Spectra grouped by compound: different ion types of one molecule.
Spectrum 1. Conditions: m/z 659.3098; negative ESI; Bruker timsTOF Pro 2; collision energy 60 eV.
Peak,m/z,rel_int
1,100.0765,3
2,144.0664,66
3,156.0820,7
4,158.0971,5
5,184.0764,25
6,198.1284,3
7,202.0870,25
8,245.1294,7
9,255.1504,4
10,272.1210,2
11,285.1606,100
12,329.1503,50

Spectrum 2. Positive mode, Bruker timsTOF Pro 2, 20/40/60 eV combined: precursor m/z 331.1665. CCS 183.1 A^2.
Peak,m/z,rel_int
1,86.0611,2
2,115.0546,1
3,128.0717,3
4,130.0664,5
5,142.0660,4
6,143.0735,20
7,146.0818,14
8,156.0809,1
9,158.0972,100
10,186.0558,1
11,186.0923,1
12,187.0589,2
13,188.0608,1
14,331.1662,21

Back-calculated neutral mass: 330.1585 from 659.3098 as [2M-H]-, 330.1592 from 331.1665 as [M+H]+.
{"formula": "C18H22N2O4", "fragments": "from the [2M-H]- precursor, 329.1503 C18H21N2O4-; 285.1606 C17H21N2O2-; 245.1294 C14H17N2O2-; 184.0764 C12H10NO-; 144.0664 C6H10NO3-", "smiles": "CCc1cccc2c(CC(=O)N3CCOC(CC(=O)O)C3)c[nH]c12", "name": "2-{4-[2-(7-ethyl-1H-indol-3-yl)acetyl]morpholin-2-yl}acetic acid"}
